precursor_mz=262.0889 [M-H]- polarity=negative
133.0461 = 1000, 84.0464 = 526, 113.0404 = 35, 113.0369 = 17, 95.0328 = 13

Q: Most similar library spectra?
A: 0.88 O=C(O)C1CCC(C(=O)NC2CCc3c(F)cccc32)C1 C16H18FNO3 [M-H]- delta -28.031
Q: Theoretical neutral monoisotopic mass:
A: 263.0958
Q: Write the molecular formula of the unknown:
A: C14H14FNO3
Q: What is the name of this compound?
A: 2-[(5-fluoro-2,3-dihydro-1H-inden-1-yl)carbamoyl]cyclopropane-1-carboxylic acid
Q: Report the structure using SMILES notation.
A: O=C(O)C1CC1C(=O)NC1CCc2cc(F)ccc21
Q: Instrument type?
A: Bruker timsTOF Pro 2
Q: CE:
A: 40 eV
Q: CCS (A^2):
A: 168.9
